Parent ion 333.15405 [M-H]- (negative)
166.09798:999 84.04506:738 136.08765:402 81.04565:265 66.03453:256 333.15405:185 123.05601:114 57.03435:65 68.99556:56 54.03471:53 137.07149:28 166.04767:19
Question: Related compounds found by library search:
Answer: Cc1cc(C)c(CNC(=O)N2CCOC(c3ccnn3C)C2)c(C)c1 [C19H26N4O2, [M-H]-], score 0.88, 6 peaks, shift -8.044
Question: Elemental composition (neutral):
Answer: C14H21F3N4O2
Question: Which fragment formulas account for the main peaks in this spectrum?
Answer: 166.09798 C8H12N3O-; 136.08765 C7H10N3-; 84.04506 C4H6NO-; 81.04565 C4H5N2-; 66.03453 C4H4N-
Question: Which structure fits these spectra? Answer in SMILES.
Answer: c1cnn(C)c1C1CN(C(=O)NC(C(C)C)C(F)(F)F)CCO1
Question: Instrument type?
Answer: Orbitrap ID-X
Question: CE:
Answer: NCE 20/30/60 merged
